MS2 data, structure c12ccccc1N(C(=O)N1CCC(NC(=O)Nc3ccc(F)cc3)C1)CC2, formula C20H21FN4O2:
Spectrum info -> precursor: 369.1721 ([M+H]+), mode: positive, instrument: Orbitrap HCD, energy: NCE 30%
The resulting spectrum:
low: 120.0805 [C8H10N+]	85.0393 [C3H5N2O+]	70.0648 [C4H8N+]
mid: 113.0706 [C5H9N2O+]
high: 258.1237 [C14H16N3O2+]	250.0985 [C12H13FN3O2+]	146.0597 [C9H8NO+]	139.0499 [C6H7N2O2+]
